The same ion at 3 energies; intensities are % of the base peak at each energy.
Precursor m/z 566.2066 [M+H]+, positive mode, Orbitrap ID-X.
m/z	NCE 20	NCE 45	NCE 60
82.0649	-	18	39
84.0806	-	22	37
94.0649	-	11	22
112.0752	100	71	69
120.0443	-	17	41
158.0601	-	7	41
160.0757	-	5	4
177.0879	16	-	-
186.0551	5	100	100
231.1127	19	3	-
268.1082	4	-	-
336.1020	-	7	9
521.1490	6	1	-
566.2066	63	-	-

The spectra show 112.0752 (C6H10NO+) as the strongest signal at low energy, with 186.0551 (C11H8NO2+) taking its place at high energy.
{"fragments": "231.1127 C13H15N2O2+; 186.0551 C11H8NO2+; 158.0601 C10H8NO+; 120.0443 C7H6NO+; 112.0752 C6H10NO+; 94.0649 C6H8N+; 84.0806 C5H10N+; 82.0649 C5H8N+", "formula": "C31H28ClN7O2", "name": "THZ1", "smiles": "c1(C(=O)Nc2cccc(Nc3ncc(Cl)c(-c4c[nH]c5ccccc45)n3)c2)ccc(NC(=O)C=CCN(C)C)cc1"}
